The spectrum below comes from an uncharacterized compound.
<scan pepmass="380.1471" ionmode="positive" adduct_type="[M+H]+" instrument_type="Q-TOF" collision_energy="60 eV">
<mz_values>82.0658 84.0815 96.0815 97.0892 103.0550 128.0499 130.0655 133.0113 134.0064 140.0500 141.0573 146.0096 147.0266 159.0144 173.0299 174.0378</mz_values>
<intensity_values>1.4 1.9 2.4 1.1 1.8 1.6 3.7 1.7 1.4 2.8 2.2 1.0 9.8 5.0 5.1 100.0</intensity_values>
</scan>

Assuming [M+H]+, subtracting the adduct gives 380.1471 - 1.0073 = 379.1398 Da for the neutral.
With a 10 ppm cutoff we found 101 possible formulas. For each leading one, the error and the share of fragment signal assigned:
C26H21NS +0.9 ppm, 99%
C18H17N7O3 +1.4 ppm, 99%
C15H18FN7O4 -1.6 ppm, 100%
C18H25N3O2S2 +2.6 ppm, 100%
C16H22N5O4P -2.9 ppm, 100%
Coverage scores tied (C18H25N3O2S2, C15H18FN7O4); formula set to C18H25N3O2S2 (+2.6 ppm, RDBE 8).
Formulas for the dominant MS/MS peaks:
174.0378 C10H8NS+, loss of C8H18N2O2S
173.0299 C10H7NS+, loss of C8H19N2O2S
159.0144 C9H5NS+, loss of C9H21N2O2S
The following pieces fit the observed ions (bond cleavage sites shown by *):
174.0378 *c1cccc(-c2nc(C)cs2)c1
173.0299 *c1cccc(-c2nc(C)cs2)c1
159.0144 *c1cccc(-c2nc(*)cs2)c1
What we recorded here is ethyl({1-[3-(4-methyl-1,3-thiazol-2-yl)benzenesulfonyl]piperidin-4-yl}methyl)amine, with formula C18H25N3O2S2 and SMILES CCNCC1CCN(S(=O)(=O)c2cccc(-c3nc(C)cs3)c2)CC1.
